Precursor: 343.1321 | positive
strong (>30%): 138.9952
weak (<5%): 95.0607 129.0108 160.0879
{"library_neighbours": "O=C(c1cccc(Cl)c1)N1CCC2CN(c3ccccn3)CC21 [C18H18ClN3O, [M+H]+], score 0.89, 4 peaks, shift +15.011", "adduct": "[M+H]+", "neutral_mass": "342.1247", "formula": "C18H19ClN4O", "rdbe": "11", "smiles": "Cc1ccc(N2CC3CN(C(=O)c4ccccc4Cl)CC3C2)nn1", "instrument": "Orbitrap ID-X", "collision_energy": "NCE 60%"}
